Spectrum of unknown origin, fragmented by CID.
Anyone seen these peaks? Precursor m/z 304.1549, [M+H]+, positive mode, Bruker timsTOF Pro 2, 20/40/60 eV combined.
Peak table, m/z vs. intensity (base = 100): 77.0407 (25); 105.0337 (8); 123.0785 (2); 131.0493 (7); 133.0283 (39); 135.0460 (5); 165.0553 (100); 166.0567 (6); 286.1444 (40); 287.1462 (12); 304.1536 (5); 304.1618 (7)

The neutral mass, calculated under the [M+H]+ assumption, is 304.1549 - 1.0073 = 303.1476 Da.
We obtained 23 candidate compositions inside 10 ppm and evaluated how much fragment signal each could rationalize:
C10H21N7O2S -0.4 ppm, 76%
C8H23FN5O4P +1.5 ppm, 76%
C17H21NO4 +1.9 ppm, 82%
Most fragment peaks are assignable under C17H21NO4, so it is kept (+1.9 ppm, RDBE 8).
Interpretation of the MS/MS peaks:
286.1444 C17H20NO3+, loss of water (H2O)
165.0553 C9H9O3+, loss of C8H13NO
133.0283 C8H5O2+, loss of C9H17NO2
105.0337 C7H5O+, loss of C10H17NO3; benzoyl
77.0407 C6H5+, loss of C11H17NO4; phenyl
Which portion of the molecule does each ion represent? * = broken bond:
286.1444 *C(=O)c1cc(CNC(=O)C2C3CCCCC32)ccc1OC
165.0553 *Cc1ccc(OC)c(C(=O)O)c1
105.0337 *c1ccc(OC)c(*)c1
Taken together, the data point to COc1ccc(CNC(=O)C2C3CCCCC32)cc1C(=O)O (C17H21NO4).
